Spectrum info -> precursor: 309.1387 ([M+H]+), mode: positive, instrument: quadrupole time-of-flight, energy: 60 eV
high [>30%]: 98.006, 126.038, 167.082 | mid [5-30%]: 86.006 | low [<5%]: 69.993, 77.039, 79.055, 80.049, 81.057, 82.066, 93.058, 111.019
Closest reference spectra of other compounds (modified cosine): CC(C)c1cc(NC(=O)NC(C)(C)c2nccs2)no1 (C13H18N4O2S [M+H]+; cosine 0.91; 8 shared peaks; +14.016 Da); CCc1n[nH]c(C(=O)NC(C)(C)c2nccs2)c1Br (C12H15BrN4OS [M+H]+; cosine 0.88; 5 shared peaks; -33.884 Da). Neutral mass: 308.1307. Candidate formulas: C15H26Cl2O2 (+1.4 ppm), C14H20N4O2S (+2.4 ppm), C12H22FN2O4P (+4.2 ppm), C9H21ClN8S (+5.1 ppm), C10H20N4O7 (-5.8 ppm); 33 CHNOPSFCl formulas within 10 ppm. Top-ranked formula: C14H20N4O2S. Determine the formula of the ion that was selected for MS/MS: C14H21N4O2S+. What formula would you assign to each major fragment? 167.082 C8H11N2O2+; 126.038 C6H8NS+; 111.019 C4H3N2O2+; 98.006 C4H4NS+; 86.006 C3H4NS+; 80.049 C5H6N+. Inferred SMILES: N(C(=O)NC(CC)c1nccs1)c1cc(C(C)(C)C)on1.
